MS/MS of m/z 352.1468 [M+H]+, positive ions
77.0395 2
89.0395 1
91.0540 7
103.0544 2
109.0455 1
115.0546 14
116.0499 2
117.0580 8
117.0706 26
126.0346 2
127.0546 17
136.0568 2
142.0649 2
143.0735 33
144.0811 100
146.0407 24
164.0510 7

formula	C20H18FN3O2
diagnostic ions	91.0540 = benzyl/tropylium
groups	amide, lactam, benzene ring, indole, aryl fluoride
smiles	O=C1CC(C(=O)NCCc2c[nH]c3ccccc23)c2ccc(F)cc2N1
instrument	Bruker timsTOF Pro 2
collision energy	60 eV
ccs	175.3
